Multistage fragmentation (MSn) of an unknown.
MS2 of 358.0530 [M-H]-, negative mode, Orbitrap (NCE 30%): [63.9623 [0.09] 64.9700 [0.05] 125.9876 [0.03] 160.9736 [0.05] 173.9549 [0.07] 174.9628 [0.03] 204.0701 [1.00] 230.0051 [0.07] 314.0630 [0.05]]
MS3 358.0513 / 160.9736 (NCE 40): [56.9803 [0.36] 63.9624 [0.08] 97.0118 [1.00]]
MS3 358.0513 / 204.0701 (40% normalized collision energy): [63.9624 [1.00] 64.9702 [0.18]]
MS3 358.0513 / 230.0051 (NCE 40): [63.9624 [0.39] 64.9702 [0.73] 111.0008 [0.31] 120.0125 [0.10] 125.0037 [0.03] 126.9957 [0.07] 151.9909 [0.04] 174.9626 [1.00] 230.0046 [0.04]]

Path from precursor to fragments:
C15H17ClNO5S-, minus C7H3ClO2 gives C8H14NO3S-
C15H17ClNO5S-, minus C6H8O3 gives C9H9ClNO2S-
- Predicted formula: C15H18ClNO5S
- Deduced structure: C(C1CCOC1)N(C1CC1)S(=O)(=O)c1cc(Cl)cc(C(=O)O)c1
